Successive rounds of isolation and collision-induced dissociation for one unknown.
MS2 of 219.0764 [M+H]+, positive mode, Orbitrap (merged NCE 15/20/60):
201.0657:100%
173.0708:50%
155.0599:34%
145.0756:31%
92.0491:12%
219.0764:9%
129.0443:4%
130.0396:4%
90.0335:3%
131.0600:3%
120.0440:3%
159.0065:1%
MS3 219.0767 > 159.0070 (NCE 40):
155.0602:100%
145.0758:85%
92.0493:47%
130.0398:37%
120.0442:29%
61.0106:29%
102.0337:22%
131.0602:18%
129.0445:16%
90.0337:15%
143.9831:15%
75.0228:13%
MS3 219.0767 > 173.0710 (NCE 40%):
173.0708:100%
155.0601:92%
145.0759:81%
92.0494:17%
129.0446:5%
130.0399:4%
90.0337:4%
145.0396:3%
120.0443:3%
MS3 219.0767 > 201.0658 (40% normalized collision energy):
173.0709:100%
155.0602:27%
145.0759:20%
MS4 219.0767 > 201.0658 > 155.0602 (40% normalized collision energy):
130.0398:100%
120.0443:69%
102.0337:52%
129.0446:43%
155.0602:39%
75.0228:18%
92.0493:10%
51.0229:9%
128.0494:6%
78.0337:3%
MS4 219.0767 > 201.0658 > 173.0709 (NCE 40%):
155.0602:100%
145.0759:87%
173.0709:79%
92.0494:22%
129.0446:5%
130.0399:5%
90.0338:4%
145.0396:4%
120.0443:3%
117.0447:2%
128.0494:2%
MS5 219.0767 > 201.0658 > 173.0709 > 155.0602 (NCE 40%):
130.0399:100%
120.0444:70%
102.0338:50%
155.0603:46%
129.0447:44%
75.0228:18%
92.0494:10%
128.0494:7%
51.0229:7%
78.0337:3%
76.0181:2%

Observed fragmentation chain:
C11H11N2O3+ -(C2H8N2)-> C9H3O3+
C11H11N2O3+ -(CH2O2)-> C10H9N2O+
C11H11N2O3+ -(H2O)-> C11H9N2O2+ -(CH2O2)-> C10H7N2+
C11H11N2O3+ -(H2O)-> C11H9N2O2+ -(CO)-> C10H9N2O+ -(H2O)-> C10H7N2+
FORMULA	C11H10N2O3
SMILES	O=C(O)CCc1nc2ccccc2[nH]c1=O
